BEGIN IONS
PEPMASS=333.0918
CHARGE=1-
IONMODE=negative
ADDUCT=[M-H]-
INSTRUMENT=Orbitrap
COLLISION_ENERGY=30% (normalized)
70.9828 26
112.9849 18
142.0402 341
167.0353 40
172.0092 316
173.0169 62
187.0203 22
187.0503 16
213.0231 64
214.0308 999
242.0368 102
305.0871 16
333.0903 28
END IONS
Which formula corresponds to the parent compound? C17H14N6S. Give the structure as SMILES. c1ccc(CNc2nc(-c3cccc(-n4cnnn4)c3)cs2)cc1.
